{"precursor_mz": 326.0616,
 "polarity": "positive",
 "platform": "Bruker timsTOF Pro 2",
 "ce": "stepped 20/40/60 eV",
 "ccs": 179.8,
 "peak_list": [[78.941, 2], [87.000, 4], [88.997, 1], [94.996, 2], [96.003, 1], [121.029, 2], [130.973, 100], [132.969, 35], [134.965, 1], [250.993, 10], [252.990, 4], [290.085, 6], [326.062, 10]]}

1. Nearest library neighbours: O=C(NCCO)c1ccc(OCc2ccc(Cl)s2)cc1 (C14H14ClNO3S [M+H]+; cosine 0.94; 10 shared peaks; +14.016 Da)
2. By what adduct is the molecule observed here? [M+H]+
3. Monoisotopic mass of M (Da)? 325.0539
4. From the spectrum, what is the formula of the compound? C15H16ClNO3S
5. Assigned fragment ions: 290.085 C15H16NO3S+, 250.993 C12H8ClO2S+, 130.973 C5H4ClS+
6. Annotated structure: CN(CCO)C(=O)c1ccc(OCc2ccc(Cl)s2)cc1
7. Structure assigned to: 4-[(5-chlorothiophen-2-yl)methoxy]-N-(2-hydroxyethyl)-N-methylbenzamide
